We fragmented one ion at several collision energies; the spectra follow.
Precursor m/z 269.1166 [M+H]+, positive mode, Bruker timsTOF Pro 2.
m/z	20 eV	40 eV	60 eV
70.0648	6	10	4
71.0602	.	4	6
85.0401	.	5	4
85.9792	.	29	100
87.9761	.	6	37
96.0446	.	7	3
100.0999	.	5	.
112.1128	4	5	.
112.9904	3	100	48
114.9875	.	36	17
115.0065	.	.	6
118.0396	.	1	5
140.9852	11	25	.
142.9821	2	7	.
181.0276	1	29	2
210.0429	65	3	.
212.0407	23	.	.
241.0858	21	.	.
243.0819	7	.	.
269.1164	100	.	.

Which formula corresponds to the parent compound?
C12H17ClN4O
Report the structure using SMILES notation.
CCCN(C(=O)c1ncncc1Cl)C1CCNC1
